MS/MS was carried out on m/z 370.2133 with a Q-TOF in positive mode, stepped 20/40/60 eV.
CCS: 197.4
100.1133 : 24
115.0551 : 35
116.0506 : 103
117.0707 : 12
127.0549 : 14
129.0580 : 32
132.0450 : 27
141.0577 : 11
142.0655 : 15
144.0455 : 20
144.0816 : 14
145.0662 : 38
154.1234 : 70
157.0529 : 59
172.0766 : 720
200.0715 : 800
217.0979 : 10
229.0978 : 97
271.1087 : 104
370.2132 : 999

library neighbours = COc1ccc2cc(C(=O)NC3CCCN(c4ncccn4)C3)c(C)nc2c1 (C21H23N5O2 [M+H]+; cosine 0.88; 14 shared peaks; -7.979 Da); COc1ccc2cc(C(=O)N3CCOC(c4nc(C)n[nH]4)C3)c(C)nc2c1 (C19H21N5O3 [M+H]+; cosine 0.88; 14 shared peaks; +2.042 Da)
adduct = [M+H]+
formula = C21H27N3O3
fragments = 271.1087 C15H15N2O3+, 229.0978 C13H13N2O2+, 200.0715 C12H10NO2+, 172.0766 C11H10NO+, 154.1234 C9H16NO+
smiles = COc1ccc2nc(C)c(C(=O)NCCC(=O)N3CCCCCC3)cc2c1
